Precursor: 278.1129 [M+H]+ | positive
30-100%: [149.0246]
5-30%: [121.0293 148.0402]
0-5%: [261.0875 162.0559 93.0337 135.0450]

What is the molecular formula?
C13H15N3O4
Determine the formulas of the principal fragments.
149.0246 C8H5O3+, 148.0402 C8H6NO2+, 121.0293 C7H5O2+
Q: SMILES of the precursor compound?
NC(=O)N1CCC(NC(=O)c2cccc(C(=O)O)c2)C1
Instrument:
Bruker timsTOF Pro 2
CE:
40 eV
Collision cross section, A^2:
167.1
